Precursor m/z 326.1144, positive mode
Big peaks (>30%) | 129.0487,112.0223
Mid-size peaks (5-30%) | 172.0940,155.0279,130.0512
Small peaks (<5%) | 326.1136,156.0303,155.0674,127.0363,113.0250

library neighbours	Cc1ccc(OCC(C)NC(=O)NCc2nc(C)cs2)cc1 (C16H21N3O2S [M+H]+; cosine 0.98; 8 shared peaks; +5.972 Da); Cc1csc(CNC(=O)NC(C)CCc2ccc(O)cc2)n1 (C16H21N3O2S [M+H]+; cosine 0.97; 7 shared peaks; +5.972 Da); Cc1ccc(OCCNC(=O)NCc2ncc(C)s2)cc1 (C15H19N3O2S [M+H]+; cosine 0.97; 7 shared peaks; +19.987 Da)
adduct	[M+H]+
candidate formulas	C15H17F2N3OS (+3.3 ppm), C15H20FN3S2 (-3.5 ppm), C11H24N3O2PS2 (+7.3 ppm), C11H20ClN3O6 (+9.4 ppm); 56 CHNOPSFCl formulas within 10 ppm
formula	C15H17F2N3OS
fragments	172.0940 C9H12F2N+, 155.0279 C6H7N2OS+
smiles	Cc1csc(CNC(=O)NC(C)Cc2c(F)cccc2F)n1
instrument	Bruker timsTOF Pro 2
collision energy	20 eV
ccs	170.1
